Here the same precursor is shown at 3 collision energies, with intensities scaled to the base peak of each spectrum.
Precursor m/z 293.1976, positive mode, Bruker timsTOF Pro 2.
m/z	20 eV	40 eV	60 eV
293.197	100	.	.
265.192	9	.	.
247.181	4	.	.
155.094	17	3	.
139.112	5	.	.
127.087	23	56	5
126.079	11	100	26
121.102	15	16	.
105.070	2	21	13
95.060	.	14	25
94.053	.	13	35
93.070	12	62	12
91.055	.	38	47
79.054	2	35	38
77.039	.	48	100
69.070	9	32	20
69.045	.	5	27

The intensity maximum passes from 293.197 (C15H25N4O2+) at low energy to 77.039 (C6H5+) at high energy.
- Give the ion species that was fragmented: [M+H]+
- Peak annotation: 155.094 C6H11N4O+, 121.102 C9H13+, 105.070 C8H9+, 94.053 C5H6N2+, 93.070 C7H9+, 91.055 C7H7+, 79.054 C6H7+, 77.039 C6H5+
- Which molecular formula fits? C15H24N4O2
- Top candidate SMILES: C1OC(C)(C)CC12CC(NC1COCC1n1ccnn1)C2
- Name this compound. rac-7,7-dimethyl-N-[(3R,4S)-4-(1H-1,2,3-triazol-1-yl)oxolan-3-yl]-6-oxaspiro[3.4]octan-2-amine
